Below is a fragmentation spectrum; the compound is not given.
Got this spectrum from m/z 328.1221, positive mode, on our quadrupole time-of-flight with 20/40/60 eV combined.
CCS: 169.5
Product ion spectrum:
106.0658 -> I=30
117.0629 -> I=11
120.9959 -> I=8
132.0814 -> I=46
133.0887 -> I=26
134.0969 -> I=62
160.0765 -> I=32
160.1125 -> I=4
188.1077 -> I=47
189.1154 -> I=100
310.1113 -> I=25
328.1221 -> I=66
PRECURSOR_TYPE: [M+H]+. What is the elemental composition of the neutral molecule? C15H21NO5S. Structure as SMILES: CC(C(=O)N1CCCc2ccccc21)S(=O)(=O)CC(O)CO.
